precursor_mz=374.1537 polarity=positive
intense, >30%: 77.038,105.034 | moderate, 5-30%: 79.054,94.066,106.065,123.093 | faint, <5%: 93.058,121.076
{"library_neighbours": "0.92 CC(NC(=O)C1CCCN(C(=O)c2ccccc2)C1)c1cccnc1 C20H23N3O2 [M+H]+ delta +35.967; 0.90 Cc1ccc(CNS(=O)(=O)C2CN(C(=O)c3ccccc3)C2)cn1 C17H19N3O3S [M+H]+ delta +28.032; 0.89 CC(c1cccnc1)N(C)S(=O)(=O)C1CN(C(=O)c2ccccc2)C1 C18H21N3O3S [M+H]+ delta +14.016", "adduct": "[M+H]+", "neutral_mass": "373.1460", "formula": "C19H23N3O3S", "fragments": "123.093 C7H11N2+, 106.065 C7H8N+, 105.034 C7H5O+, 79.054 C6H7+, 77.038 C6H5+", "diagnostic_ions": "105.034 = benzoyl; 77.038 = phenyl", "smiles": "Cc1ccc(CNS(=O)(=O)C2CCCN(C(=O)c3ccccc3)C2)cn1", "instrument": "Bruker timsTOF Pro 2", "collision_energy": "60 eV", "ccs": "181.3"}
